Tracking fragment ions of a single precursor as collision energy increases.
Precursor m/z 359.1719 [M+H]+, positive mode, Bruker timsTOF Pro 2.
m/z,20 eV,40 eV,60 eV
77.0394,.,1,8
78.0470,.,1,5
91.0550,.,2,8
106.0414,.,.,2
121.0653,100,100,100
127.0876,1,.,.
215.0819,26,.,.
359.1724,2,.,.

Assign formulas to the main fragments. 215.0819 C12H11N2O2+, 121.0653 C8H9O+. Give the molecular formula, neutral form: C18H22N4O4. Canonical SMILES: COc1ccc(Cn2cc(C(=O)N3CCOC(CC(N)=O)C3)cn2)cc1.
